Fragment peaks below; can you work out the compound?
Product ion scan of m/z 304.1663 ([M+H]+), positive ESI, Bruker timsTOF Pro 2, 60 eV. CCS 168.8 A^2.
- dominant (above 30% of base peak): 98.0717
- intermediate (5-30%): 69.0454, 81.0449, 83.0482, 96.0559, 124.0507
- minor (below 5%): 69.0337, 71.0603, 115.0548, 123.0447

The [M+H]+ assignment implies a neutral mass of 304.1663 - 1.0073 = 303.1590 Da.
Accurate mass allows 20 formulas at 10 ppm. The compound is C16H21N3O3 (+2.4 ppm, 8 rings plus double bonds).
Working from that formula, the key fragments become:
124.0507 C5H6N3O+, loss of C11H16O2
123.0447 C7H7O2+, loss of C9H15N3O
98.0717 C4H8N3+, loss of C12H14O3
96.0559 C4H6N3+, loss of C12H16O3
83.0482 C5H7O+, loss of C11H15N3O2
81.0449 C4H5N2+, loss of C12H17NO3
69.0454 C3H5N2+, loss of C13H17NO3
Explained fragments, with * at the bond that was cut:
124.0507 *C(=O)Nc1ccnn1C
98.0717 *Nc1ccnn1C
96.0559 *Nc1ccnn1C
81.0449 *c1ccnn1C
Conclusion: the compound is CCOc1ccccc1OCCCC(=O)Nc1ccnn1C, formula C16H21N3O3.
